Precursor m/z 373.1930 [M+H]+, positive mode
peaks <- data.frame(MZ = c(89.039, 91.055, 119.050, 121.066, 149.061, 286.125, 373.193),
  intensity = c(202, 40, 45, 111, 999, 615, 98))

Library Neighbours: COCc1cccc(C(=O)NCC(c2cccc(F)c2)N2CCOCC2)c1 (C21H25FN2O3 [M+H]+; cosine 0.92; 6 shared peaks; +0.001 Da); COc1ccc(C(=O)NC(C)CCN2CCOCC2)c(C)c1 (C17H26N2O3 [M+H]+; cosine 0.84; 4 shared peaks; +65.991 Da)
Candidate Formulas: C21H25FN2O3 (+2.2 ppm), C18H32ClF3S (-2.2 ppm), C14H33N2O5PS (+2.5 ppm), C17H34Cl2O4 (+6.2 ppm), C26H25FO (-8.7 ppm); 72 CHNOPSFCl formulas within 10 ppm
Formula: C21H25FN2O3
Neutral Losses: C4H9NO (morpholine) to 286.125
Smiles: COCc1cccc(C(=O)NCC(c2ccc(F)cc2)N2CCOCC2)c1
Name: N-[2-(4-fluorophenyl)-2-(morpholin-4-yl)ethyl]-3-(methoxymethyl)benzamide
Instrument: Bruker timsTOF Pro 2
Collision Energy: 20/40/60 eV combined
Ccs: 193.3
